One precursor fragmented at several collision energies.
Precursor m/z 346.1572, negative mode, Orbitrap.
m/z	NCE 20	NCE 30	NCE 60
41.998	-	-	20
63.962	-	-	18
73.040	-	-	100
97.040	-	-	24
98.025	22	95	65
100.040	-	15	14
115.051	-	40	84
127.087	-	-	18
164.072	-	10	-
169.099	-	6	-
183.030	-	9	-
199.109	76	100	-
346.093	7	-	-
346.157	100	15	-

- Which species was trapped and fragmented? [M-H]-
- Interpreted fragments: 199.109 C9H15N2O3-, 127.087 C6H11N2O-, 115.051 C4H7N2O2-, 100.040 C4H6NO2-, 98.025 C4H4NO2-, 97.040 C4H5N2O-, 41.998 CNO-
- Proposed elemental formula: C18H22FN3O3
- Canonical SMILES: C(Cc1c[nH]c2cc(F)ccc12)(NC(C)=O)C(=O)N1CCC(CO)C1
